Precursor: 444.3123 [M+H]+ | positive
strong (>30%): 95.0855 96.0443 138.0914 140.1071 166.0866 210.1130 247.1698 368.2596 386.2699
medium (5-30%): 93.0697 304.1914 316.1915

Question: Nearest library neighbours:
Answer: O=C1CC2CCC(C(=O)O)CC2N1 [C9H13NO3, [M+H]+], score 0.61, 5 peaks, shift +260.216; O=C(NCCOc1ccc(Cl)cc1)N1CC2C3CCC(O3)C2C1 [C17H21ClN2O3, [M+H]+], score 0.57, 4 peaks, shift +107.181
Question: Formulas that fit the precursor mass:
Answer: C20H38F5N5 (+0.6 ppm), C25H38FN5O (-2.3 ppm), C17H40ClF2N9 (-2.9 ppm), C27H41NO4 (+3.3 ppm), C25H43F2NOS (+3.8 ppm); 19 CHNOPSFCl formulas within 5 ppm
Question: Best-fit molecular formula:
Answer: C27H41NO4
Question: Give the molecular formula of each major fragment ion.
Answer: 386.2699 C24H36NO3+, 368.2596 C24H34NO2+, 316.1915 C19H26NO3+, 304.1914 C18H26NO3+, 247.1698 C16H23O2+, 96.0443 C5H6NO+
Question: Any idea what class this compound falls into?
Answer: Organoheterocyclic compounds / Isoindoles and derivatives
Question: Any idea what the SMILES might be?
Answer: CC1=CC2C=C(C)C(C)C3C(CC(C)C)NC(=O)C23C(=O)CCC2OC(C)(C)OC2CC1
Question: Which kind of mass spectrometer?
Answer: Orbitrap ID-X
Question: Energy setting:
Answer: stepped or merged NCE 20/30/60
